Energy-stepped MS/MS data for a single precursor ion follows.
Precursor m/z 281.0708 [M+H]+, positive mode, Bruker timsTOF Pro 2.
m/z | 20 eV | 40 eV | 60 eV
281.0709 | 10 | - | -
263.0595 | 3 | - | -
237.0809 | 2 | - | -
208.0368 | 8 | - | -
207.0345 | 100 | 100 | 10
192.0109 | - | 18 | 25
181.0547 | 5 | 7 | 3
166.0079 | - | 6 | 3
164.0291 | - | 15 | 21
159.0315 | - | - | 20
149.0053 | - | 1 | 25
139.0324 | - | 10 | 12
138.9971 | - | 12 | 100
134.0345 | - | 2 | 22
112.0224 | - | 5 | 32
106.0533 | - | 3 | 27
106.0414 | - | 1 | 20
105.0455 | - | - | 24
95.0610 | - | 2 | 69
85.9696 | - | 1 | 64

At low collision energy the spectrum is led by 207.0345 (C8H7N4OS+); at high energy, 138.9971 (C5H3N2OS+) takes over.
1. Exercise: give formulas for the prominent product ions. 207.0345 C8H7N4OS+, 164.0291 C7H6N3S+, 139.0324 C6H7N2S+, 138.9971 C5H3N2OS+
2. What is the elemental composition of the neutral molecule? C11H12N4O3S
3. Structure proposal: OC(=O)C(C)C(=O)Nc1nc(-c2cnn(C)c2)cs1
